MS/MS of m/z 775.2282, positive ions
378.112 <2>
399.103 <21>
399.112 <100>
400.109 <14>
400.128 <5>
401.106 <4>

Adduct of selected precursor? [2M+Na]+
Elemental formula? C17H20N4O4S
Instrument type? Bruker timsTOF Pro 2
Which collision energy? 20 eV
Collision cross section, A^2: 253.6
